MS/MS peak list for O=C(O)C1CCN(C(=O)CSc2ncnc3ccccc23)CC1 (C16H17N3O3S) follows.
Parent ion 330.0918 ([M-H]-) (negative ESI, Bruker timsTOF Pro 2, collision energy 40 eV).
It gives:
mz = np.array([128.072, 141.044, 161.018, 173.018, 175.032])
intensity = np.array([100, 2, 47, 77, 6])
assignment = ["C6H10NO2-", "", "C8H5N2S-", "C9H5N2S-", "C9H7N2S-"]
